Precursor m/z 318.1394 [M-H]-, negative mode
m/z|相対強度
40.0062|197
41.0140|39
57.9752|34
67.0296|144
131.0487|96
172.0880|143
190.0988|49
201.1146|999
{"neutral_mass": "319.1467", "formula": "C15H21N5OS", "precursor_ion": "C15H20N5OS-", "smiles": "C1CCCN1c1cc(CNc2nc(C(C)OC)ns2)ccn1", "instrument": "Orbitrap ID-X", "collision_energy": "NCE 60%"}
